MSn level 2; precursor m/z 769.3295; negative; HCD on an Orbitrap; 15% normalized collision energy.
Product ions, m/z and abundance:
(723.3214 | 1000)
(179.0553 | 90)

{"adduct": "[M+HCOO]-", "formula": "C36H52O15", "fragments": "723.3214 C36H51O15-, 179.0553 C6H11O6-", "class": "Steroid lactones", "np_class": "Terpenoids; Steroids; Bufadienolides", "smiles": "OC1C(O)C(CO)OC(OC2C(C)OC(OC3CCC4(C=O)C5CCC6(C)C(c7ccc(=O)oc7)CCC6(O)C5CCC4(O)C3)C(O)C2O)C1O", "name": "Hellebrin"}
